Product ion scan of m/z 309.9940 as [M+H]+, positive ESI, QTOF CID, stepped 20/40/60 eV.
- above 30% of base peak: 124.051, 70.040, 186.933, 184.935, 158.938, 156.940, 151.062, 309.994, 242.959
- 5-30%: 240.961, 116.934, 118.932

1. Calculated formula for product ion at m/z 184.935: C5H2BrN2O+
2. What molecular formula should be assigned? C10H8BrN5O2
3. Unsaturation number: 9
4. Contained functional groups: furan; aryl bromide
5. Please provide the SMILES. Brc1ccc(-c2noc(CCn3cncn3)n2)o1
